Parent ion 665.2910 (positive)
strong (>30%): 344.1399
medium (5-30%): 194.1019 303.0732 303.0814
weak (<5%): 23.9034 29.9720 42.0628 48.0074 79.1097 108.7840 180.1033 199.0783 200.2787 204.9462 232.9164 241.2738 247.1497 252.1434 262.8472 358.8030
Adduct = [2M+Na]+
Formula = C16H23N3O2S
Groups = amide; lactam; thiazole
Smiles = O=C1CCC(C(=O)NCCc2nc(C3CCCCC3)cs2)N1
Instrument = Bruker timsTOF Pro 2
Collision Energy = 60 eV
Ccs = 237.1
